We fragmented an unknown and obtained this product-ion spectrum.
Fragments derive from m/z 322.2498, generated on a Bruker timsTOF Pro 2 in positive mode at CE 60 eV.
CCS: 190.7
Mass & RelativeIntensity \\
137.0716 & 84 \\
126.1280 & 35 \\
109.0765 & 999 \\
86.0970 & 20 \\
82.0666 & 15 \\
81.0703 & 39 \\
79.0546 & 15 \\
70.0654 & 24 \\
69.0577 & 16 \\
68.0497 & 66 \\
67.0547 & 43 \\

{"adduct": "[M+H]+", "fragments": "137.0716 C7H9N2O+, 126.1280 C8H16N+, 109.0765 C6H9N2+, 81.0703 C6H9+, 68.0497 C4H6N+, 67.0547 C5H7+", "formula": "C18H31N3O2", "groups": "amide, pyrazole", "smiles": "Cc1nn(C(C)C)c(C)c1CC(=O)NC1CC(C)(C)OC1(C)C"}
